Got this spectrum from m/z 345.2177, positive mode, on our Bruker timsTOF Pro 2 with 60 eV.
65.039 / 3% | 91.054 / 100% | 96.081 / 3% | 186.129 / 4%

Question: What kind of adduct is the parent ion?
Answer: [M+H]+
Question: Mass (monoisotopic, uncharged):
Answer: 344.2100
Question: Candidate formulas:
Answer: C20H28N2O3 (+1.3 ppm), C17H29FN2O4 (-2.1 ppm), C18H27F3N2O (+8.4 ppm); 27 CHNOPSFCl formulas within 10 ppm
Question: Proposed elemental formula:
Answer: C20H28N2O3
Question: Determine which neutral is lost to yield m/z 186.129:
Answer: C7H13NO3
Question: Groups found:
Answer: amide, alcohol, tertiary amine, benzene ring, piperidine, morpholine
Question: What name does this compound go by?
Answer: 2-(1-benzyl-3-hydroxypiperidin-3-yl)-1-{7-oxa-4-azaspiro[2.5]octan-4-yl}ethan-1-one
Question: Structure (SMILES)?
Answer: O=C(CC1(O)CCCN(Cc2ccccc2)C1)N1CCOCC12CC2
